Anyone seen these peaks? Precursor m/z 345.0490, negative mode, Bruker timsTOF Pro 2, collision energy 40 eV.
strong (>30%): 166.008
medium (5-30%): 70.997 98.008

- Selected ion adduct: [M-H]-
- Determine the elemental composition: C15H14N4O2S2
- formula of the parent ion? C15H13N4O2S2-
- Notes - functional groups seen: amide; methoxy; benzene ring; thiazole
- Report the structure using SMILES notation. COc1cccc(Cc2nnc(NC(=O)c3scnc3C)s2)c1
- Identify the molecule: N-{5-[(3-methoxyphenyl)methyl]-1,3,4-thiadiazol-2-yl}-4-methyl-1,3-thiazole-5-carboxamide
